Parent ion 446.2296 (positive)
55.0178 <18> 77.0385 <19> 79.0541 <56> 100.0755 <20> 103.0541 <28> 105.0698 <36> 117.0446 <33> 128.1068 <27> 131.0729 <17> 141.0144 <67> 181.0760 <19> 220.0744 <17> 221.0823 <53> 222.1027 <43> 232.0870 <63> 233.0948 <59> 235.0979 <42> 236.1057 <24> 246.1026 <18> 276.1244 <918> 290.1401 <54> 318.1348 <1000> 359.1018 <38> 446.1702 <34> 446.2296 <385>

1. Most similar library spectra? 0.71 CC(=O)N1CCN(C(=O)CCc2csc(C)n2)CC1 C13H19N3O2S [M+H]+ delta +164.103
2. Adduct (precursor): [M+H]+
3. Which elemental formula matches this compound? C24H27N7O2
4. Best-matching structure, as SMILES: Cc1ccc(C)c(-c2cc3c4nnc(CCC(=O)N5CCC(C(N)=O)CC5)n4ccn3n2)c1
5. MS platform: Orbitrap ID-X, MSn scans merged into one pseudo-MS2
6. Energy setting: merged NCE 20/30/40/60
